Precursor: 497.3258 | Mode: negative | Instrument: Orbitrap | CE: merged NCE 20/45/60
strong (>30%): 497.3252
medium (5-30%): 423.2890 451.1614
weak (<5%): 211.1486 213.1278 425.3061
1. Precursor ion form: [M-H]-
2. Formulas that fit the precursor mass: C27H47F5S (+2.4 ppm), C31H46O5 (-2.9 ppm), C22H48FN4O5P (-3.1 ppm), C22H43ClN10O (+4.2 ppm); 48 CHNOPSFCl formulas within 5 ppm
3. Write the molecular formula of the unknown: C31H46O5
4. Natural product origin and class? Terpenoids > Triterpenoids
5. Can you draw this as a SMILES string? C=C(CCC(C(=O)O)C1C(O)CC2(C)C3=CCC(C(=C)C)C(C)(CCC(=O)O)C3=CCC12C)C(C)C
6. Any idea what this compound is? Poricoic acid A
7. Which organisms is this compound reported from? Wolfiporia extensa
